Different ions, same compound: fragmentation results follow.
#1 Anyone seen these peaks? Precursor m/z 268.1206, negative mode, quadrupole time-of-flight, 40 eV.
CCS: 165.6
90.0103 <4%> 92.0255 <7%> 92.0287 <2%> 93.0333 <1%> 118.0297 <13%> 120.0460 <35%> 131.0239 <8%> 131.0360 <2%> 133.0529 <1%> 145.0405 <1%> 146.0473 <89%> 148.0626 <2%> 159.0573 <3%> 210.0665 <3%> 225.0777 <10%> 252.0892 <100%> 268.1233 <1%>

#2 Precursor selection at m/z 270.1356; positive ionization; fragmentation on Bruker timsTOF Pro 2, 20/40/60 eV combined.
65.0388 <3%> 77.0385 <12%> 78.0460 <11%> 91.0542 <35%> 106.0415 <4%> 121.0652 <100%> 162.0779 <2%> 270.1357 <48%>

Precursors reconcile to 269.1279 from 268.1206 as [M-H]-, 269.1283 from 270.1356 as [M+H]+.
Q: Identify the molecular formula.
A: C14H15N5O
Q: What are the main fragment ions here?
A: from the [M+H]+ precursor, 121.0652 C8H9O+, 91.0542 C7H7+, 78.0460 C6H6+, 77.0385 C6H5+, 65.0388 C5H5+
Q: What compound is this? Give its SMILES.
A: COc1cccc(CNc2ncnc3c2cnn3C)c1
